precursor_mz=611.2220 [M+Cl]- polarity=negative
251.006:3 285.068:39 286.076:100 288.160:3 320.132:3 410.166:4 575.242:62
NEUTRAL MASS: 576.2519
CANDIDATE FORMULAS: C25H31F3N10O3 (-1.2 ppm), C19H39ClF2N10O4S (-1.2 ppm), C30H36N6O4S (+1.3 ppm), C29H41Cl2F3N2O2 (+5.0 ppm); 243 CHNOPSFCl formulas within 5 ppm
FORMULA: C30H36N6O4S
FRAGMENTS: 575.242 C30H35N6O4S-, 288.160 C17H22NO3-
NEUTRAL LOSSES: ClH (hydrogen chloride) to 575.242
SMILES: C(CCCSc1nnc(Cc2nn(C)c(=O)c3ccccc23)n1C)CCCC(=O)Nc1cccc(C(=O)OCC)c1
NAME: IL-15-IN-1
INSTRUMENT: Orbitrap ID-X
COLLISION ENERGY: NCE 30
